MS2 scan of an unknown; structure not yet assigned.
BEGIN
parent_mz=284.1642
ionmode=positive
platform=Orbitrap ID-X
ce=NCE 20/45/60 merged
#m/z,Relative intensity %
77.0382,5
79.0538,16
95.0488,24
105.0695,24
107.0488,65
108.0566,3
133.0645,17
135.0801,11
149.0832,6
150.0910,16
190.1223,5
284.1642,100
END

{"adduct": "[M+H-H2O]+", "formula": "C18H23NO3", "smiles": "CC(COc1ccccc1)NC(C)C(O)c1ccc(O)cc1", "name": "isoxsuprine"}
